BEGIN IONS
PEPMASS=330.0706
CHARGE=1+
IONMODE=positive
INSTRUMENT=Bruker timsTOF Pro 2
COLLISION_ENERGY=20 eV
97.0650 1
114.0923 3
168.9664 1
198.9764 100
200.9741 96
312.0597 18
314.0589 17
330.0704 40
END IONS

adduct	[M+H]+
neutral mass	329.0627
formula	C14H20BrNO3
rdbe	5
smiles	COc1ccc(Br)cc1CNCC1(O)CCOCC1
